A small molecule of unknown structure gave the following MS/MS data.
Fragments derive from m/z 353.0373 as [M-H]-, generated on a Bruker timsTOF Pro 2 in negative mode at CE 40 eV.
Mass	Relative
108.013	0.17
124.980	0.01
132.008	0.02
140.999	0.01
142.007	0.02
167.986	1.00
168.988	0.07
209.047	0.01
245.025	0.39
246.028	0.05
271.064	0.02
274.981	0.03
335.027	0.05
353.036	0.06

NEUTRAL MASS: 354.0441
NEUTRAL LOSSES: H2O (water) to 335.027
FORMULA: C15H15ClN2O4S
RDBE: 9
SMILES: Oc1c(Cl)cccc1NC(=O)c1cccc(S(=O)(=O)NCC)c1
